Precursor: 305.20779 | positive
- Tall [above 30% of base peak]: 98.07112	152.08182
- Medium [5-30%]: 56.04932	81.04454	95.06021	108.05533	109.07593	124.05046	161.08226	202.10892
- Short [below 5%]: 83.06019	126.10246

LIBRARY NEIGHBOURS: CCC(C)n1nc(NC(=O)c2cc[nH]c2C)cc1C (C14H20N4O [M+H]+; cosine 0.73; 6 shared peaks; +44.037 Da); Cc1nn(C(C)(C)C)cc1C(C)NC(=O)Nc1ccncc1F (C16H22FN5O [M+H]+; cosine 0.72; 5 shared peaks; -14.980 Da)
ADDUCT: [M+H]+
NEUTRAL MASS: 304.2012
CANDIDATE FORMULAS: C20H26F2 (+0.8 ppm), C15H24N6O (-2.1 ppm), C10H24F4N6 (+2.2 ppm), C17H27F3O (-2.9 ppm), C17H33ClS (+4.5 ppm); 7 CHNOPSFCl formulas within 5 ppm
FORMULA: C15H24N6O
SMILES: CCC(C)n1nc(NC(=O)Nc2c(C)nn(C)c2C)cc1C
INSTRUMENT: Orbitrap ID-X
COLLISION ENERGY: NCE 60
